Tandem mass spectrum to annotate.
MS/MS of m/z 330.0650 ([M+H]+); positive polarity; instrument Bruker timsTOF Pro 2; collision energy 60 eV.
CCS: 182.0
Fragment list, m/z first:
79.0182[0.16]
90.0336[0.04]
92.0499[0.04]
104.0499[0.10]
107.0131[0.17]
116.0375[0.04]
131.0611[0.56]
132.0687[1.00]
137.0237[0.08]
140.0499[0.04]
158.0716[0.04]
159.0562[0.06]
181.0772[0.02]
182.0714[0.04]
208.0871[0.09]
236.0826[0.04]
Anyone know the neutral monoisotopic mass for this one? 329.0567. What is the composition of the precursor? C16H13ClN3O3+. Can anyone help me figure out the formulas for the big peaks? 132.0687 C8H8N2+, 131.0611 C8H7N2+, 107.0131 C6H3O2+. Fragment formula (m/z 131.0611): C8H7N2+. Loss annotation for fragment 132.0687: C8H5ClNO3. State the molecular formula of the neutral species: C16H12ClN3O3. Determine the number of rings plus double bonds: 12. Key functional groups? amide, benzene ring, imidazole, aryl chloride. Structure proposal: Cn1cnc2cc(C(=O)Nc3cc4c(cc3Cl)OCO4)ccc21.
